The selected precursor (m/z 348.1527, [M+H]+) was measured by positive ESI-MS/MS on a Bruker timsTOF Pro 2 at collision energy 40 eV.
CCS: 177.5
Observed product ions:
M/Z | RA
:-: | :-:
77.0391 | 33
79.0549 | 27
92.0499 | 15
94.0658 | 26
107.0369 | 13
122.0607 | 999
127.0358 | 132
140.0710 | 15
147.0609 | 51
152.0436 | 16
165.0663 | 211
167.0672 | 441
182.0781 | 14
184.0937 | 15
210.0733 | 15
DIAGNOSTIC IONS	77.0391 = phenyl
FORMULA	C18H19F2N3O2
GROUPS	methoxy; urea; benzene ring; pyridine; pyrrolidine; aryl fluoride
SMILES	c1(F)ccc(C2CCCN2C(=O)NCc2cccc(OC)n2)cc1F
